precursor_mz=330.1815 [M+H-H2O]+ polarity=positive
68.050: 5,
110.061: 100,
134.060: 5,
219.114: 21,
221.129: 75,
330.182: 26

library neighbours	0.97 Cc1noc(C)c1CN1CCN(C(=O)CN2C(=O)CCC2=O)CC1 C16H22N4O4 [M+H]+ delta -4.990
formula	C18H25N3O4
precursor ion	C18H24N3O3+
fragments	221.129 C12H17N2O2+; 219.114 C12H15N2O2+; 134.060 C8H8NO+; 110.061 C6H8NO+; 68.050 C4H6N+
groups	amide; tertiary amine; pyridine; piperidine
smiles	C1(Oc2ccnc(C(N)=O)c2)CCN(CC2CCC3(COC3)O2)CC1
name	4-{[1-({2,5-dioxaspiro[3.4]octan-6-yl}methyl)piperidin-4-yl]oxy}pyridine-2-carboxamide
instrument	Bruker timsTOF Pro 2
collision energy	20 eV
ccs	175.9
